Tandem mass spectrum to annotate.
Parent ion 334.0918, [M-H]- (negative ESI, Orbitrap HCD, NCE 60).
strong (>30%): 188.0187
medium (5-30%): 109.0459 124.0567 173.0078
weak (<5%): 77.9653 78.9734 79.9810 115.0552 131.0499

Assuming [M-H]-, subtracting the adduct gives 334.0918 + 1.0073 = 335.0991 Da for the neutral.
34 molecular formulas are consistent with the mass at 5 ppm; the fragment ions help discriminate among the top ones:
C17H18FNO3S -0.2 ppm, 100%
C14H19F2NO4S -3.6 ppm, 100%
C10H15F2N7O2S +4.4 ppm, 100%
The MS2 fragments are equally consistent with C17H18FNO3S and with C14H19F2NO4S; C17H18FNO3S is the formula (-0.2 ppm, RDBE 9).
Taking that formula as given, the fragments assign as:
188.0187 C7H7FNO2S-, loss of C10H10O
173.0078 C7H6FO2S-, loss of C10H11NO
109.0459 C7H6F-, loss of C10H11NO3S
79.9810 H2NO2S-, loss of C17H15FO
Bond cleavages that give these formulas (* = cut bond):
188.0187 *NS(=O)(=O)c1ccc(F)cc1C
173.0078 *S(=O)(=O)c1ccc(F)cc1C
109.0459 *c1ccc(F)cc1C
79.9810 *NS(*)(=O)=O
Output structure Cc1cc(F)ccc1S(=O)(=O)NCC1(O)Cc2ccccc2C1, formula C17H18FNO3S.
